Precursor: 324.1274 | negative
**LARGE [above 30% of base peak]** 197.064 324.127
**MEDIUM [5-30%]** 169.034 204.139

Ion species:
[M-H]-
Formula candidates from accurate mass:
C19H20ClN3 (+0.3 ppm), C16H23NO4S (-0.3 ppm), C10H24N5O3PS (+2.9 ppm), C16H20FNO5 (+6.5 ppm), C12H25ClN3O3P (+7.6 ppm); 37 CHNOPSFCl formulas within 10 ppm
Chemical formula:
C16H23NO4S
Annotation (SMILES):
Cc1ccc(S(=O)(=O)C(C)C(=O)NCC2CCCO2)cc1C
Instrument:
Bruker timsTOF Pro 2
Energy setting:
20 eV
Collision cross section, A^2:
181.8
